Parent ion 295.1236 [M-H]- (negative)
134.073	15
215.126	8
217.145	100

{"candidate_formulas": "C11H14F2N8 (-0.2 ppm), C14H26Cl2O2 (-0.4 ppm), C13H20N4O2S (+0.6 ppm), C8H15F3N8O (-4.1 ppm); 28 CHNOPSFCl formulas within 10 ppm", "formula": "C13H20N4O2S", "rdbe": "6", "smiles": "CS(=O)(=O)N1CC(c2nc(C3CC3)n[nH]2)C(C2CC2)C1", "instrument": "Bruker timsTOF Pro 2", "collision_energy": "40 eV", "ccs": "178.8"}
